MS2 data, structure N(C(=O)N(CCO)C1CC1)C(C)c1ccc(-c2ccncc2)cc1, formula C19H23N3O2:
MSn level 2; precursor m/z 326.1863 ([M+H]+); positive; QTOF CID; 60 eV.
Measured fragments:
#Ion m/z	Rel. Int. [%]
154.0659	9
155.0734	100
167.0732	3
181.0767	29
182.0970	72
210.0795	2
225.1028	14
